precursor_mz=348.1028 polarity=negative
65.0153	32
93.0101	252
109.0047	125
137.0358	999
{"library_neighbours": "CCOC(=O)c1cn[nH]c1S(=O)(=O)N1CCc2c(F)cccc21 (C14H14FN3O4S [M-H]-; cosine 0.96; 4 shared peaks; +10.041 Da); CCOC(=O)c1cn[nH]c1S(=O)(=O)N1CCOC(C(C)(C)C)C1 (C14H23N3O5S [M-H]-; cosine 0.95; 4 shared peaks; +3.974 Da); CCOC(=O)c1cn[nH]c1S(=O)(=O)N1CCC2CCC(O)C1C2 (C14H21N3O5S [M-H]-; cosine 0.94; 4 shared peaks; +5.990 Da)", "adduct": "[M-H]-", "neutral_mass": "349.1096", "formula": "C16H19N3O4S", "fragments": "137.0358 C6H5N2O2-; 109.0047 C4HN2O2-; 93.0101 C4HN2O-; 65.0153 C3HN2-", "smiles": "CCOC(=O)c1cn[nH]c1S(=O)(=O)N1CCCc2cc(C)ccc21", "instrument": "Bruker timsTOF Pro 2", "collision_energy": "40 eV", "ccs": "179.2"}
